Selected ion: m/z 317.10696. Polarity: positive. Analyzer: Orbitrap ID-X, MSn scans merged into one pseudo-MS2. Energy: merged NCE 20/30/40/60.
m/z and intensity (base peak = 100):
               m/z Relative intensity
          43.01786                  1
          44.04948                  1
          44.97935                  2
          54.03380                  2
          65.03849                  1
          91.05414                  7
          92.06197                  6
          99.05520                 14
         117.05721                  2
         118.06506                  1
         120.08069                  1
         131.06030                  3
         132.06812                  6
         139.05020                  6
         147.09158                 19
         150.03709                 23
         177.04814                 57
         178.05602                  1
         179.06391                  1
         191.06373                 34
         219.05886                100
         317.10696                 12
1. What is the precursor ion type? [M+H]+
2. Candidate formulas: C15H22ClO3P (+0.6 ppm), C15H16N4O2S (+0.9 ppm), C9H22Cl2N6S (-2.2 ppm); 28 CHNOPSFCl formulas within 5 ppm
3. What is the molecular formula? C15H16N4O2S
4. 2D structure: Cc1cc(NC(=O)CSc2nc3cc(C)c(C)cc3[nH]2)no1
